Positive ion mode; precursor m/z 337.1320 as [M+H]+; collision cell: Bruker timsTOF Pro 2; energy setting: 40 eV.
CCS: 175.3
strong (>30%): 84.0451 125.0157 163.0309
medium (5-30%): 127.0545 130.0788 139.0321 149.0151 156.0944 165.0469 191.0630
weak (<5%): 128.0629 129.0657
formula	C17H21ClN2O3
name	N-{[4-(3-chlorophenyl)oxan-4-yl]methyl}-5-oxopyrrolidine-2-carboxamide
smiles	N1C(=O)CCC1C(=O)NCC1(c2cccc(Cl)c2)CCOCC1
